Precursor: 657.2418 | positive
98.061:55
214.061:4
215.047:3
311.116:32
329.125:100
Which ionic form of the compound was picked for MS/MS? [2M+H]+
Write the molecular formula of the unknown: C16H16N4O4
Major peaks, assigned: 329.125 C16H17N4O4+; 311.116 C16H15N4O3+; 214.061 C11H8N3O2+; 98.061 C5H8NO+
Molecular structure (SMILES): c1(C(=O)NC2CC(=O)N(C)C2)cc(C(=O)O)nn1-c1ccccc1
MS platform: Bruker timsTOF Pro 2
Energy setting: 20/40/60 eV combined
CCS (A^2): 238.4
